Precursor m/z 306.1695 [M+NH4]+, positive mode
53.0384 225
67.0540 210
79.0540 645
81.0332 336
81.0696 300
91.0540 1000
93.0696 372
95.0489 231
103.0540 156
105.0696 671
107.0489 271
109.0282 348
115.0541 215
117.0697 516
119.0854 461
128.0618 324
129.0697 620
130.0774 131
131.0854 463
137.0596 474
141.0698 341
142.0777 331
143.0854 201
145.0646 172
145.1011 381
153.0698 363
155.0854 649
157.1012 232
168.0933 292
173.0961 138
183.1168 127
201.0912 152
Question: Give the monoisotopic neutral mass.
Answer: 288.1362
Question: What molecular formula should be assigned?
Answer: C17H20O4
Question: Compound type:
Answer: Prenol lipids / Terpene lactones
Question: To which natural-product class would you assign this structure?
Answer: Terpenoids > Sesquiterpenoids
Question: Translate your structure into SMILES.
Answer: C=C1C(=O)OC2C1CCC(=C)C1CC(OC(C)=O)C(=C)C12
Question: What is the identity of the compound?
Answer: Zaluzanin D
Question: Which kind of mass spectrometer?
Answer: Orbitrap ID-X
Question: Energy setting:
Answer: NCE 60
